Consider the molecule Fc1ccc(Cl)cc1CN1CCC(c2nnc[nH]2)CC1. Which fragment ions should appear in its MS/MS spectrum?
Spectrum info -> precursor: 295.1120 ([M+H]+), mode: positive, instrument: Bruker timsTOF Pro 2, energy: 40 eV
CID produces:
295.114; 0.054 | 293.097; 0.056 | 224.065; 0.030 | 151.099; 0.076 | 143.006; 1.000 | 107.030; 0.030 | 96.056; 0.039 | 82.066; 0.021
